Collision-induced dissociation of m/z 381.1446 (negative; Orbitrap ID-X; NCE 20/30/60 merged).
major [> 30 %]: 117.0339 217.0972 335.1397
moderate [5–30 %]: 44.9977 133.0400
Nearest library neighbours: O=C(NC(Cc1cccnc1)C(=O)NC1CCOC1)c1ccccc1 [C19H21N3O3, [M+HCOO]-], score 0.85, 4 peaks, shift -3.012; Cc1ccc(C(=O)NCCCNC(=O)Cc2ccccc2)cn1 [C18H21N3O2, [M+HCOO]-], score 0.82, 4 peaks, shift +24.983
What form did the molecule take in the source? [M+HCOO]-
Formula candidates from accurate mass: C10H18F2N8O3 (-1.8 ppm), C9H22F2N4O7 (+2.2 ppm), C18H22F2N2S (-2.3 ppm), C20H20N2O3 (-3.0 ppm); 25 CHNOPSFCl formulas within 5 ppm
Neutral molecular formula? C20H20N2O3
In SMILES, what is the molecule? CC(C)CC(=O)Nc1ccc(NC(=O)c2cc3ccccc3o2)cc1
